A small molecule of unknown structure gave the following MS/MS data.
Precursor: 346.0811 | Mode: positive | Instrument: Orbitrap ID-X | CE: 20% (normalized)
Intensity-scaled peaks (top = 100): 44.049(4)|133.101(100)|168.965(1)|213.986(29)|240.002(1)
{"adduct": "[M+H]+", "formula": "C18H20BrNO", "smiles": "Cc1ccc(C)c(C(C)NC(=O)Cc2ccc(Br)cc2)c1"}
